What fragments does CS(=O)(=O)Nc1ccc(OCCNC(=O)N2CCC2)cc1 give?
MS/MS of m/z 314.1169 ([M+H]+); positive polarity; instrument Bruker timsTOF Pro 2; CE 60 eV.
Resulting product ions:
+++ (>30%): 99.0560
++ (5-30%): 127.0877 84.0454
+ (<5%): 109.0526 108.0449
